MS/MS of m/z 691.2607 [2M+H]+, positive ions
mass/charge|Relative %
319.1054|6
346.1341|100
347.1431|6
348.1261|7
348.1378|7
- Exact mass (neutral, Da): 345.1259
- Provide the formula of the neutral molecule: C16H19N5O2S
- What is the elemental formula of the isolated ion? C32H39N10O4S2+
- Which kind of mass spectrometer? Bruker timsTOF Pro 2
- Energy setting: stepped 20/40/60 eV
- Collision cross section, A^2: 277.5
